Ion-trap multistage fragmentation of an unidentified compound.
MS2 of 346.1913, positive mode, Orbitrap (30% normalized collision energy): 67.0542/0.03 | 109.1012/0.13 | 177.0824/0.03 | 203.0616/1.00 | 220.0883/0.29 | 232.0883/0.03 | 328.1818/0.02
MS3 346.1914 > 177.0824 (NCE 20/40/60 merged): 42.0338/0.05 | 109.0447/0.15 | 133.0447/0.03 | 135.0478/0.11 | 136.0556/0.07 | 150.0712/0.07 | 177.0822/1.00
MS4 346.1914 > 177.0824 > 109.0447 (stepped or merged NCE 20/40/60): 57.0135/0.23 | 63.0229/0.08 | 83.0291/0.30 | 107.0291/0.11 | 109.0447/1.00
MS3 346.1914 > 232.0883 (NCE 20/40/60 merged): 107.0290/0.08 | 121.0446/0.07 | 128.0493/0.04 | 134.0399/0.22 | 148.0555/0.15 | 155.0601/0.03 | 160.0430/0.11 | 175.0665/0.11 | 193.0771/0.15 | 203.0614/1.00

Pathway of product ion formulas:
C19H25FN3O2+ -(C9H15NO2)-> C10H10FN2+
C19H25FN3O2+ -(C7H14O)-> C12H11FN3O+
ADDUCT: [M+H]+
FORMULA: C19H24FN3O2
SMILES: n1cc(-c2ccc(F)c(C(=O)NCC3(C)CCCCC3O)c2)cn1C
